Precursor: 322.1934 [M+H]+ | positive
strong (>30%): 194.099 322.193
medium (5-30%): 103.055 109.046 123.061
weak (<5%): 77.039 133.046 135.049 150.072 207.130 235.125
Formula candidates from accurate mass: C19H28ClNO (+0.6 ppm), C17H24FN3O2 (+2.7 ppm), C15H32NO2PS (-9.4 ppm); 19 CHNOPSFCl formulas within 10 ppm. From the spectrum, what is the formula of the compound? C17H24FN3O2. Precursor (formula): C17H25FN3O2+. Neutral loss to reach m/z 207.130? C5H9NO2. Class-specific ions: 109.046 = fluorobenzyl. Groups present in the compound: amide, primary amine, tertiary amine, benzene ring, piperidine, morpholine, aryl fluoride. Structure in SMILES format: NC1CCCN(C(=O)C(c2cccc(F)c2)N2CCOCC2)C1. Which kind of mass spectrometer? Bruker timsTOF Pro 2. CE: 20/40/60 eV combined. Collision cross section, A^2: 174.5.
